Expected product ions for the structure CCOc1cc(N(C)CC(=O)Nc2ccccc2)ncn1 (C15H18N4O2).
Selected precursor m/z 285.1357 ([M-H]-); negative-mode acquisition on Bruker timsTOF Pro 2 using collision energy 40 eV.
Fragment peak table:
m/z:
164.046, 152.082, 149.024, 148.016, 138.067, 124.051, 123.056, 123.044, 122.036, 108.032, 94.017, 92.050
height:
14.6, 4.2, 40.2, 21.0, 100.0, 11.1, 36.3, 15.2, 2.2, 2.7, 90.5, 68.7
label:
C7H6N3O2-, C7H10N3O-, -, -, C6H8N3O-, C5H6N3O-, C6H7N2O-, -, C5H4N3O-, C5H4N2O-, C4H2N2O-, C6H6N-
Collision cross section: 171.4
